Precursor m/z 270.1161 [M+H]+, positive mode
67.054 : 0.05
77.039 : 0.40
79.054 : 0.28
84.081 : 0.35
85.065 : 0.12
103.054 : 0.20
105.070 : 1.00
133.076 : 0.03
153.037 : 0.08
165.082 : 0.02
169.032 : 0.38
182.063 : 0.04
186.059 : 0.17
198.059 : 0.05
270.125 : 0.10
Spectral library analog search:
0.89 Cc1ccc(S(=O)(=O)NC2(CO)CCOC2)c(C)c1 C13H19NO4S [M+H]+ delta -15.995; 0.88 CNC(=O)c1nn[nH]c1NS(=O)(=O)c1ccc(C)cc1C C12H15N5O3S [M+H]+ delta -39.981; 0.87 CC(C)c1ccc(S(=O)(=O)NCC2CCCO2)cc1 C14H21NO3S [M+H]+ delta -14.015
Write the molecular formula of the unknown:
C13H19NO3S
Mass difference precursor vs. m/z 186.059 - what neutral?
C5H8O
Substructure-indicative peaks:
77.039 = phenyl
Annotated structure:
Cc1ccc(S(=O)(=O)NCC2CCCO2)cc1C
Instrument:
Bruker timsTOF Pro 2
Energy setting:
20/40/60 eV combined
CCS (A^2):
159.4
